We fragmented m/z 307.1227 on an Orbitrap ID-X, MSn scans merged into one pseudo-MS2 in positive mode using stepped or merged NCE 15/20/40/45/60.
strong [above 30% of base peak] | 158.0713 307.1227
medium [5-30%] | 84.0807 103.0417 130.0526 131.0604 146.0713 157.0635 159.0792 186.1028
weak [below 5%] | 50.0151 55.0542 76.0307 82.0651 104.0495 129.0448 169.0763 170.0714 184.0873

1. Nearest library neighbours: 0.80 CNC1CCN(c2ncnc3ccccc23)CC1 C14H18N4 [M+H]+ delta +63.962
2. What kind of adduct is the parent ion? [M+H]+
3. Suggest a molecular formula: C14H18N4O2S
4. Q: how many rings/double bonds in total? 8
5. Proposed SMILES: CS(=O)(=O)N1CCC(CNc2ncnc3ccccc23)C1
